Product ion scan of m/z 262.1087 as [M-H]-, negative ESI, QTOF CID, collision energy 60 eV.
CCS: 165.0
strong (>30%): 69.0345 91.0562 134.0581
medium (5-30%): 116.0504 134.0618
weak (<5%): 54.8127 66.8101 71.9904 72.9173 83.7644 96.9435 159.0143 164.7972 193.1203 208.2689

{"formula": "C14H17NO4", "smiles": "Cc1ccccc1C(=O)N1CCC(O)(C(=O)O)CC1", "name": "4-hydroxy-1-(2-methylbenzoyl)piperidine-4-carboxylic acid"}
